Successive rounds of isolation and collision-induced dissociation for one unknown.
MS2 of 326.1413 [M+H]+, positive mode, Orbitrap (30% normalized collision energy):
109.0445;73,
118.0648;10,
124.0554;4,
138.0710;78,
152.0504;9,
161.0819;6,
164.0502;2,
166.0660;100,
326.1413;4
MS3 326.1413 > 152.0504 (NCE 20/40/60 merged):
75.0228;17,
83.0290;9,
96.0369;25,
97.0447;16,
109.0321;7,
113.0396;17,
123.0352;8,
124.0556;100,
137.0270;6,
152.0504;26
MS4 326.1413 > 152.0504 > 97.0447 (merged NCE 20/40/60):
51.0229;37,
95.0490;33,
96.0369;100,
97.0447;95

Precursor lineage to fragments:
C17H17FN5O+ -(C9H10N4)-> C8H7FNO+ -(C2HNO)-> C6H6F+
Question: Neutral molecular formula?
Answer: C17H16FN5O
Question: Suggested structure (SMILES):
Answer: Cc1ccc(-c2nnn(CC(=O)N(C)c3ccc(F)cc3)n2)cc1
